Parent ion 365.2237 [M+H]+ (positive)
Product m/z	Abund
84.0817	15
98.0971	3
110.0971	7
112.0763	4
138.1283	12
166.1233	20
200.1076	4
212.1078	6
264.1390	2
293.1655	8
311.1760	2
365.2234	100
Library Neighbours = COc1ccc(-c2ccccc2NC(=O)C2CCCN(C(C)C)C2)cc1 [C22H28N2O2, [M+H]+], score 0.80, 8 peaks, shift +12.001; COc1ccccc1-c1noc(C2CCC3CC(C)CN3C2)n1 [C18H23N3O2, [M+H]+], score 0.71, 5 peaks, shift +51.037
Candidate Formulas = C23H28N2O2 (+3.7 ppm), C20H32ClF3 (+5.4 ppm), C18H28F4N2O (+7.3 ppm); 32 CHNOPSFCl formulas within 10 ppm
Formula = C23H28N2O2
Diagnostic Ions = 84.0817 = tetrahydropyridinium (piperidine type)
Smiles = COc1ccc(-c2ccccc2NC(=O)C2CCCN(C3CCC3)C2)cc1
Instrument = Bruker timsTOF Pro 2
Collision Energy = 20/40/60 eV combined
